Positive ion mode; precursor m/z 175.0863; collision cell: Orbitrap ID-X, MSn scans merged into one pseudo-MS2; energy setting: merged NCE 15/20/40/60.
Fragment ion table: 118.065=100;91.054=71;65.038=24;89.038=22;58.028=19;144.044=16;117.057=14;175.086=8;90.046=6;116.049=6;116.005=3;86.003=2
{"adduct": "[M+H]+", "formula": "C10H10N2O", "rdbe": "7", "np_class": "Alkaloids / Tryptophan alkaloids / Simple indole alkaloids", "name": "N-methyl-1H-indole-2-carboxamide", "smiles": "CNC(=O)c1cc2ccccc2[nH]1", "reported_from": "Neosartorya pseudofischeri, Aspergillus fischeri"}
